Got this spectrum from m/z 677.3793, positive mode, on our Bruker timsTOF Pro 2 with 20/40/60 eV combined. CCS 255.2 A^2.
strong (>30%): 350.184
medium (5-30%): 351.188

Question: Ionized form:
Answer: [2M+Na]+
Question: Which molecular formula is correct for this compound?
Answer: C19H25N3O2
